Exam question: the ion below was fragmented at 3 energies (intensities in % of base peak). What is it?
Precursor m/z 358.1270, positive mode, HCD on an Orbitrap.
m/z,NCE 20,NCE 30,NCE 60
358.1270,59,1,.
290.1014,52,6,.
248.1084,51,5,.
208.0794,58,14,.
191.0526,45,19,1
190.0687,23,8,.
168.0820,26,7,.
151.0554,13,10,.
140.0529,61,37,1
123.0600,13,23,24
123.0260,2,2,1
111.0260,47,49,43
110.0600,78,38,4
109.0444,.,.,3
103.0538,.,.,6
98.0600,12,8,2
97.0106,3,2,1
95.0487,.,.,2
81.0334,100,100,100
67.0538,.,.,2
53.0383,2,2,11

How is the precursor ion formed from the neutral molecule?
[M+H]+
Fragment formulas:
290.1014 C16H17FNOS+, 248.1084 C14H15FNO2+, 208.0794 C11H14NOS+, 191.0526 C11H11OS+, 190.0687 C11H12NS+, 168.0820 C9H11FNO+, 151.0554 C9H8FO+, 140.0529 C7H10NS+
What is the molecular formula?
C20H20FNO2S
Predicted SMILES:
O=C(CCc1ccccc1F)N(CCc1cccs1)Cc1ccoc1
